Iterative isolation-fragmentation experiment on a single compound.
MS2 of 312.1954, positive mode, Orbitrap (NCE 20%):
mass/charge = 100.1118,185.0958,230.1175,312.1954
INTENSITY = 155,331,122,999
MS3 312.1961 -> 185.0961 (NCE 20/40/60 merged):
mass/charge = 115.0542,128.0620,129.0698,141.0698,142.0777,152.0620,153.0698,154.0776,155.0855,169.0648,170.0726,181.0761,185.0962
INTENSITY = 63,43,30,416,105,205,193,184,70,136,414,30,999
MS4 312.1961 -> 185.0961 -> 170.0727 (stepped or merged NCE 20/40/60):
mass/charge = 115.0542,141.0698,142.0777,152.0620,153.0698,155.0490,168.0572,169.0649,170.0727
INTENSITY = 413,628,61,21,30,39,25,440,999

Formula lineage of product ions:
C20H26NO2+ -(C7H13NO)-> C13H13O+ -(CH3)-> C12H10O+
- Adduct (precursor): [M+H]+
- Empirical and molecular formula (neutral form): C20H25NO2
- Can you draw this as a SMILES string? COc1ccc2cc(C(C)C(=O)NC3CCCCC3)ccc2c1
